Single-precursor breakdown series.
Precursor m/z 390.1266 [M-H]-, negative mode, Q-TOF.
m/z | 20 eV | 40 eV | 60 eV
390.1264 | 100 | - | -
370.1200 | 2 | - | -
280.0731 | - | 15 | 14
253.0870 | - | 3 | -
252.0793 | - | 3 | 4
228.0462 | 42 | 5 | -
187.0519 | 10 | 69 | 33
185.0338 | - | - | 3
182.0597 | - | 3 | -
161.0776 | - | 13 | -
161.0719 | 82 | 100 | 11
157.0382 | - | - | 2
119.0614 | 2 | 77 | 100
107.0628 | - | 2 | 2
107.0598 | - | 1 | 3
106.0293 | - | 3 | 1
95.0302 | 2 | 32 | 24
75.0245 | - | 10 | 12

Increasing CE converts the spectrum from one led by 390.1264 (C22H17FN3O3-) to one led by 119.0614 (C7H7N2-).
Q: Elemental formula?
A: C22H18FN3O3
Q: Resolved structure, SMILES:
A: O=C1CCc2ccc(NC(=O)c3cccnc3OCc3ccccc3F)cc2N1
